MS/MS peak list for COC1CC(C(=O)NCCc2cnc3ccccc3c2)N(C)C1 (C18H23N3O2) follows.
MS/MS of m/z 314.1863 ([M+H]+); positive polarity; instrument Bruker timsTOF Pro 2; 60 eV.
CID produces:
mz: 67.0426 80.0502 82.0656 114.0921 143.0737 156.0818
height: 2 3 100 10 4 7
